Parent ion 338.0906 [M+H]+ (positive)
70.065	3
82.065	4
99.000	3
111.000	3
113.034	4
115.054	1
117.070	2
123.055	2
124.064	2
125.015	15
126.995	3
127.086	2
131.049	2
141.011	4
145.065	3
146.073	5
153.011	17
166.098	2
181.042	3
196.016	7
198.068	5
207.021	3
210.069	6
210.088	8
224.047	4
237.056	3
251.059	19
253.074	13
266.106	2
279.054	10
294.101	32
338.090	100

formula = C15H16ClN3O4
fragments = 294.101 C14H17ClN3O2+, 210.088 C9H12N3O3+, 196.016 C9H7ClNO2+, 153.011 C8H6ClO+, 125.015 C7H6Cl+
diagnostic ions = 125.015 = chlorobenzyl; 70.065 = pyrrolinium (proline/pyrrolidine immonium)
rdbe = 9
smiles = Cc1nn(CC(=O)N2CCC(Oc3cccc(Cl)c3)C2)c(=O)o1
instrument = Bruker timsTOF Pro 2
collision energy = 20/40/60 eV combined
ccs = 178.3
